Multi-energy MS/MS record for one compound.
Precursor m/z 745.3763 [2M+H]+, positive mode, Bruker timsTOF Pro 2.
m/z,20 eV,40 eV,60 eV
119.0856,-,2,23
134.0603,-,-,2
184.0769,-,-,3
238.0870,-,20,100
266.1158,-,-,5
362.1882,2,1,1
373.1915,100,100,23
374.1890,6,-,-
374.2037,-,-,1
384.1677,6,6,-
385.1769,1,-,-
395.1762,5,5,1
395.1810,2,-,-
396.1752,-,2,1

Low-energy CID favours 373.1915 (C24H25N2O2+), whereas high-energy CID favours 238.0870 (C15H12NO2+).
fragments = 373.1915 C24H25N2O2+, 238.0870 C15H12NO2+, 119.0856 C9H11+
formula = C24H24N2O2
smiles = Cc1ccccc1CCNC(=O)c1cccc(C(=O)N(C)c2ccccc2)c1
